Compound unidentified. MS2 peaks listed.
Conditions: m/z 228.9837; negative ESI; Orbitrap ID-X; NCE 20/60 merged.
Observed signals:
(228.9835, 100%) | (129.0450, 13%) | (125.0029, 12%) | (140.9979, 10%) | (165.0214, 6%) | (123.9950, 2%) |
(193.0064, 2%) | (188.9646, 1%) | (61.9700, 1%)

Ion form [M-H]-; neutral M computed as 228.9837 + 1.0073 = 229.9910.
A 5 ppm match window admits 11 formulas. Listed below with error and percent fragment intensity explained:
C6H9ClFO4P -0.5 ppm, 4%
C7H9Cl2FO3 -1.3 ppm, 4%
C7H7N2O3PS -2.3 ppm, 68%
C8H7ClN2O2S -3.0 ppm, 100%
C5H10O6S2 -3.9 ppm, 13%
A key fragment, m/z 129.0450, matches C8H5N2- derived from C8H7ClN2O2S and has no counterpart in C7H7N2O3PS.
The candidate C8H7ClN2O2S wins on explained fragment intensity; error -3.0 ppm, RDBE 6.
Interpretation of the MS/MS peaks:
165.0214 C8H6ClN2-, loss of sulfur dioxide (O2S)
129.0450 C8H5N2-, loss of ClHO2S
125.0029 C6H4ClN-, loss of C2H2NO2S
Candidate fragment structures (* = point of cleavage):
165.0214 *N=C(C)Nc1ccc(Cl)cc1*
125.0029 *Nc1ccc(Cl)cc1*
Chemotaxonomic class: Thiadiazines / Benzothiadiazines
The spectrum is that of diazoxide, C8H7ClN2O2S, SMILES Clc1ccc2c(c1)S(=O)(=O)N=C(C)N2.
